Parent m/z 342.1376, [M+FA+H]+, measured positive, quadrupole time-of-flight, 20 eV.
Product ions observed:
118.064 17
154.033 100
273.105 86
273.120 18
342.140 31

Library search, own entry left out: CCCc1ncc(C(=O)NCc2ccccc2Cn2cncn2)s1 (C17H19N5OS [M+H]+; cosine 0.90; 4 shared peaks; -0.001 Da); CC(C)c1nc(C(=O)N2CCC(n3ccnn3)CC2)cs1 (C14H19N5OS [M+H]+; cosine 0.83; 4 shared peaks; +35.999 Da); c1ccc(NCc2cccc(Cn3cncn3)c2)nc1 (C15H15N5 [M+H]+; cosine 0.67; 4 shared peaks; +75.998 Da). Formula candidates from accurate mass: C15H21NO3S (+2.1 ppm), C13H23F2NS2 (+2.9 ppm), C8H18FN7O2S (+7.4 ppm); 20 CHNOPSFCl formulas within 10 ppm. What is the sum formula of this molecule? C15H21NO3S. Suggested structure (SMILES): C1CC(CCC(=O)O)CN(C(=O)c2csc(C)c2C)C1.
